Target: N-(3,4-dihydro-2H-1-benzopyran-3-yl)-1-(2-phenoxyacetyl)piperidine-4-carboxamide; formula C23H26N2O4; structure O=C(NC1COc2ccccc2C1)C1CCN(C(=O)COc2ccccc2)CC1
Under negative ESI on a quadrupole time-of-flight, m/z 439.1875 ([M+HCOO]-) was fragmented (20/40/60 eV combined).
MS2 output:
+++, 30-100% at m/z 393.182.
++, 5-30% at m/z 92.052,93.036,127.088,148.077,150.056,261.125,287.141.
+, 0-5% at m/z 119.050,153.102,259.146.
CCS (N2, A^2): 215.2
